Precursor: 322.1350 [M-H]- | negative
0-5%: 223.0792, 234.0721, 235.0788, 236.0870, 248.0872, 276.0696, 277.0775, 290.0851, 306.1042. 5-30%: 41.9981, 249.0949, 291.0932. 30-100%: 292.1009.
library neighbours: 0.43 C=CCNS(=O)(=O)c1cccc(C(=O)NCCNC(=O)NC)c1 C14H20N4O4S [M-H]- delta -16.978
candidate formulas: C22H17N3 (+0.1 ppm), C12H15F2N9 (+1.3 ppm), C9H16F3N9O (-2.2 ppm), C11H19F6N3O (-3.0 ppm), C19H18FN3O (-3.4 ppm); 17 CHNOPSFCl formulas within 5 ppm
formula: C19H18FN3O
diagnostic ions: 41.9981 = cyanate
groups: lactam; secondary amine; benzene ring; indole; aryl fluoride
smiles: CNCc1ccc(-c2[nH]c3cc(F)cc4c3c2CCNC4=O)cc1
name: Rucaparib
instrument: Orbitrap ID-X
collision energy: NCE 60
